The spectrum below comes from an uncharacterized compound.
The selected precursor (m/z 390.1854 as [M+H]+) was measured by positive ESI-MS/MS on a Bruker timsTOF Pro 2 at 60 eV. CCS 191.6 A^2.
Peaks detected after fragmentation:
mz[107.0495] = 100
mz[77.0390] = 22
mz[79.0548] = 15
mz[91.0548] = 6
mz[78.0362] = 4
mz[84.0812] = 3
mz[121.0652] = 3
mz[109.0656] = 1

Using [M+H]+, the arithmetic 390.1854 - 1.0073 gives 389.1781 Da for M.
Of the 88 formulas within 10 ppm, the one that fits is C20H27N3O3S (+2.1 ppm, RDBE 9).
Reading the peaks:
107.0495 C7H7O+, loss of C13H21N3O2S
91.0548 C7H7+, loss of C13H21N3O3S; benzyl/tropylium
84.0812 C5H10N+, loss of C15H18N2O3S; tetrahydropyridinium (piperidine type)
79.0548 C6H7+, loss of C14H21N3O3S
78.0362 C2H8NS+, loss of C18H20N2O3
77.0390 C6H5+, loss of C14H23N3O3S; phenyl
Substructures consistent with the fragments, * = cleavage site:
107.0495 *Cc1ccccc1O*
91.0548 *Cc1ccccc1*
84.0812 *N1CCCCC1
79.0548 *c1ccccc1*
This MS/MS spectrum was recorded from CC(C)Oc1ccccc1CNc1ncccc1S(=O)(=O)N1CCCCC1, which has the formula C20H27N3O3S.
